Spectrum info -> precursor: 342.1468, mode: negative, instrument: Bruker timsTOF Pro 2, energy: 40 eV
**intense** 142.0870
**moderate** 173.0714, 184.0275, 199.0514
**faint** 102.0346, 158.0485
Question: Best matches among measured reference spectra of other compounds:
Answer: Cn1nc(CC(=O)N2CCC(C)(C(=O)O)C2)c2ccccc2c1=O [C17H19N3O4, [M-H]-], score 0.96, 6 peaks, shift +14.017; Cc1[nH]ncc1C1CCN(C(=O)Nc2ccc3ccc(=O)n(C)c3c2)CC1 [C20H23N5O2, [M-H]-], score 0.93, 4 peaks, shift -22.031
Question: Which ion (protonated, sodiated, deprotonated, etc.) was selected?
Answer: [M-H]-
Question: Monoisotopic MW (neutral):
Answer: 343.1532
Question: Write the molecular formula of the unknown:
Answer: C18H21N3O4
Question: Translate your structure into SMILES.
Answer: CC1CC(C(=O)O)CN(C(=O)Cc2nn(C)c(=O)c3ccccc23)C1
